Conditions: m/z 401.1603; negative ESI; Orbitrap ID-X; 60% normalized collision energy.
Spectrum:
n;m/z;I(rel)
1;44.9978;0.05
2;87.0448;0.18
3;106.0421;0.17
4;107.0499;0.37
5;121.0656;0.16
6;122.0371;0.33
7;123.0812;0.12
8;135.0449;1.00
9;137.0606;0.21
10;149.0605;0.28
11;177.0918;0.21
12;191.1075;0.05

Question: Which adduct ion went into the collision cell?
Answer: [M-H]-
Question: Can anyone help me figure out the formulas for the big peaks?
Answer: 177.0918 C11H13O2-, 149.0605 C9H9O2-, 137.0606 C8H9O2-, 135.0449 C8H7O2-, 122.0371 C7H6O2-, 107.0499 C7H7O-, 106.0421 C7H6O-, 87.0448 C4H7O2-
Question: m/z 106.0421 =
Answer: C7H6O-
Question: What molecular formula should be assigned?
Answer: C22H26O7
Question: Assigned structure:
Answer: CCCC1=CC2=C(CO1)C(=O)C(C)(OC(=O)c1c(C)cc(OC)cc1O)C(O)C2
